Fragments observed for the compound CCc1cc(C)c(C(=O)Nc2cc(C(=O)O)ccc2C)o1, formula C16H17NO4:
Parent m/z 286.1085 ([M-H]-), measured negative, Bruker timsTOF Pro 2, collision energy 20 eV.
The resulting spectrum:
+ (0-5%) at m/z 132.044 91.056.
++ (5-30%) at m/z 106.066 109.065 176.036 224.108.
+++ (30-100%) at m/z 286.109 242.119 135.045.
Ion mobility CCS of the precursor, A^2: 176.1
